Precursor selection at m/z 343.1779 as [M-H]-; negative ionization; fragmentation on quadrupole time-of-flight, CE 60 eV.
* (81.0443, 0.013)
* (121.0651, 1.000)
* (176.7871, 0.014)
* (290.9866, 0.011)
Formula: C18H24N4O3
Fragments: 121.0651 C8H9O-
Groups: amide; benzene ring; pyrazole
Smiles: Cc1cc(C)cc(OCCC(=O)Nc2cnn(CC(=O)N(C)C)c2)c1
